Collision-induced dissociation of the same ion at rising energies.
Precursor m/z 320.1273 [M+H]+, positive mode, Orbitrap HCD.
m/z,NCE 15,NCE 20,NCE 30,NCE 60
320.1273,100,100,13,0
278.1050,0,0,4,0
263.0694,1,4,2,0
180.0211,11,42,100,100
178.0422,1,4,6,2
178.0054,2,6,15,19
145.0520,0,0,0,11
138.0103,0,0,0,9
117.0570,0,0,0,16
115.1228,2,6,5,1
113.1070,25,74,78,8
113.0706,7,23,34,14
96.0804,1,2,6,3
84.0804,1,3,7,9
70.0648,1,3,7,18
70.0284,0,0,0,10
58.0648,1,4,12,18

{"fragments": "113.1070 C6H13N2+, 113.0706 C5H9N2O+, 70.0648 C4H8N+, 58.0648 C3H8N+", "formula": "C15H18ClN5O", "smiles": "CN1CCCN(C(=O)c2cn(-c3cccc(Cl)c3)nn2)CC1"}
